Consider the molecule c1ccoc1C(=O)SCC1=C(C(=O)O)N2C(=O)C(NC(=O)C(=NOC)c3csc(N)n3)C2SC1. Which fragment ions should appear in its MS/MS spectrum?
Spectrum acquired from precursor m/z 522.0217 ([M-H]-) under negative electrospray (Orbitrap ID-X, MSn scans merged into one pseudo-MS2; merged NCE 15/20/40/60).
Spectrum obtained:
41.0030, 28.5 C2HO- | 49.0081, 46.6 C4H- | 67.0186, 100.0 C4H3O- | 98.9906, 14.4 C4H3OS-
110.0066, 13.6 C5H4NS- | 123.9971, 9.5 C4H2N3S- | 126.9853, 83.3 C5H3O2S- | 239.0235, 8.5
